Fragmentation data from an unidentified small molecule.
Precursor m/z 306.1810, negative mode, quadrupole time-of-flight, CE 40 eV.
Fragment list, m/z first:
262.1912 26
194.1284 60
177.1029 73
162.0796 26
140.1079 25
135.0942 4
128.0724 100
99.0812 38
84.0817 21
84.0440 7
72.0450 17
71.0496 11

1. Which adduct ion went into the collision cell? [M-H]-
2. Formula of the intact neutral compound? C16H25N3O3
3. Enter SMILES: C1CC1C(C)(NC(=O)C(C)Cc1c(C)nn(C)c1C)C(=O)O
